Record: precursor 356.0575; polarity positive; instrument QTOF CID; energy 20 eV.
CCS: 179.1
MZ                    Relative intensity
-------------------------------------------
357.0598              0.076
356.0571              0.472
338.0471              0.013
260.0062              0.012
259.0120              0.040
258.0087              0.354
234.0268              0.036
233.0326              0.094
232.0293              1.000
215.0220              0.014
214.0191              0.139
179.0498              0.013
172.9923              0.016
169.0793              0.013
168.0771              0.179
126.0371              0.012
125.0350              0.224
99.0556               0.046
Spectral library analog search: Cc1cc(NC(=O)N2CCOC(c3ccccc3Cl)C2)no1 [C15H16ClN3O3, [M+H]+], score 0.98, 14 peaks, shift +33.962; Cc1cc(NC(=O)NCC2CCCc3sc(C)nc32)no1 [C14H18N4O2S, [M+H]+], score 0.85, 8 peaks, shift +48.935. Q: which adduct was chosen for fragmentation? [M+H]+. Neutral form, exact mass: 355.0490. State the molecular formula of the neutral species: C15H15Cl2N3O3. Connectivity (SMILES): Cc1cc(NC(=O)N2CCOC(c3ccc(Cl)c(Cl)c3)C2)no1.
